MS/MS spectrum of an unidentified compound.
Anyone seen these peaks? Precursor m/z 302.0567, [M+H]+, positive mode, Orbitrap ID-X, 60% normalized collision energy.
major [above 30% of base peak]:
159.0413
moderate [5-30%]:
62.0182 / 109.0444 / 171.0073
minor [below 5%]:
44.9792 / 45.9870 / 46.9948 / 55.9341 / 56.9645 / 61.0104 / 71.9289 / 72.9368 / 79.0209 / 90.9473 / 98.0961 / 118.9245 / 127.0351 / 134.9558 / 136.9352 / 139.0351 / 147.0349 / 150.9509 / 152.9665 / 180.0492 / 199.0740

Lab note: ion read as [M+H]+, so M = 302.0567 - 1.0073 = 301.0494 Da.
Of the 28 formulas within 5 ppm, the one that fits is C12H10F3N3OS (-0.8 ppm, RDBE 8).
Going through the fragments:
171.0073 C8H5F2S+, loss of C4H6FN3O
159.0413 C8H6F3+, loss of C4H5N3OS
109.0444 C7H6F+, loss of C5H5F2N3OS
46.9948 CH3S+, loss of C11H8F3N3O
Bond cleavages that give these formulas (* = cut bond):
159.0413 *Cc1cccc(C(F)(F)F)c1
Our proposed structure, Cc1n[nH]c(SCc2cccc(C(F)(F)F)c2)nc1=O, matches the formula C12H10F3N3OS.
